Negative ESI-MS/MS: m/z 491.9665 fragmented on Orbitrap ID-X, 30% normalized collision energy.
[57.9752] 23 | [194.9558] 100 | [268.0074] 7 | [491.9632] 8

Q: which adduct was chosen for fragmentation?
[M-H]-
Elemental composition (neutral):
C22H12BrN3O4S
Functional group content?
lactam, imide, thioether, benzene ring, furan, aryl bromide
Structure, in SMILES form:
N=C1SC(=Cc2ccc(-c3ccc4c(c3)C(=O)NC4=O)o2)C(=O)N1c1ccc(Br)cc1
Which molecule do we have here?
Bioymifi
